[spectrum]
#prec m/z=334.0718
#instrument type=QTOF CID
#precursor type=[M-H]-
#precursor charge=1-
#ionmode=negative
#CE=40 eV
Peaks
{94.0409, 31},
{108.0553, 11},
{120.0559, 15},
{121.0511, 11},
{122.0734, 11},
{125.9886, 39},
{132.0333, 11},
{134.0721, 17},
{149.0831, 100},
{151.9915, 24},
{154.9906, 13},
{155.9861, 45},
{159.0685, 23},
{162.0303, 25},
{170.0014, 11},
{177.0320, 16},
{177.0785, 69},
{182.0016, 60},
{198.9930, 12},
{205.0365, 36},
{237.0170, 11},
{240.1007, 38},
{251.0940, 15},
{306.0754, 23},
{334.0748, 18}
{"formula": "C14H14ClN5O3", "name": "1-(3-chloro-4-nitrobenzoyl)-3-(4H-1,2,4-triazol-3-yl)piperidine", "smiles": "O=C(c1ccc([N+](=O)[O-])c(Cl)c1)N1CCCC(c2nnc[nH]2)C1"}
